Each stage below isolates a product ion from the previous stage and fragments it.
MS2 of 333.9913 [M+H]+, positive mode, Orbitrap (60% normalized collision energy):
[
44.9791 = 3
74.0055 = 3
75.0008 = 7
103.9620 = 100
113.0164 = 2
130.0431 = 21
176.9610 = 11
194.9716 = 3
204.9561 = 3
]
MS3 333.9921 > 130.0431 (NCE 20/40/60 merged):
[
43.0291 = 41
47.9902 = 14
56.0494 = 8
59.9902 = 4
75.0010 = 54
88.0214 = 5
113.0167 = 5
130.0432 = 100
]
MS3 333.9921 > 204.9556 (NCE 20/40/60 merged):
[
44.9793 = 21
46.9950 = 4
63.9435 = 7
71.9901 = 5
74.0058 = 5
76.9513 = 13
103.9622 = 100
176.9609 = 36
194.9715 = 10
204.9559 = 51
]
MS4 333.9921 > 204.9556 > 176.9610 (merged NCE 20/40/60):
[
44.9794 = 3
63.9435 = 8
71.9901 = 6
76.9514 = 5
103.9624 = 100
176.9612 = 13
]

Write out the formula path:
C9H12N5OS4+ -(C5H4N2OS3)-> C4H8N3S+
C9H12N5OS4+ -(C4H7N3S)-> C5H5N2OS3+ -(CO)-> C4H5N2S3+
1. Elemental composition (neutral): C9H11N5OS4
2. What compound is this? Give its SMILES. CCc1nnc(NC(=O)CSc2nc(SC)ns2)s1
